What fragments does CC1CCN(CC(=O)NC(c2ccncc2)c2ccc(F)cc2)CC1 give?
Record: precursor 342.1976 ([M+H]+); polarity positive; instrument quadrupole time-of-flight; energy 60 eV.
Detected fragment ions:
30-100% at m/z 185.064.
5-30% at m/z 112.113 133.045 159.061 166.066.
0-5% at m/z 70.066 158.053 184.057.
CCS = 191.6
